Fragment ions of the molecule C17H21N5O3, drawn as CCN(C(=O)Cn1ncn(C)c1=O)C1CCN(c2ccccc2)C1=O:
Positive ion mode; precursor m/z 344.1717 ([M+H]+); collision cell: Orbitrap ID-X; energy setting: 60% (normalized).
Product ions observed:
112.0503 [999] [C4H6N3O+] 106.0649 [282] [C7H8N+] 104.0492 [33] [C7H6N+] 86.0961 [129] [C5H12N+] 84.0805 [63] [C5H10N+] 72.0805 [252] [C4H10N+] 58.0649 [39] [C3H8N+] 55.0289 [236]
